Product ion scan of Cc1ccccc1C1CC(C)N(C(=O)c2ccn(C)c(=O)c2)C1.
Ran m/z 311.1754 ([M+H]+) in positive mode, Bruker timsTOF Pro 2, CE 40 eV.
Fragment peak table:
pico 80.050 intens. 0.30
pico 108.045 intens. 0.42
pico 109.053 intens. 0.36
pico 110.060 intens. 0.59
pico 136.040 intens. 1.00
pico 138.056 intens. 0.36
pico 174.128 intens. 0.20
pico 311.176 intens. 0.36
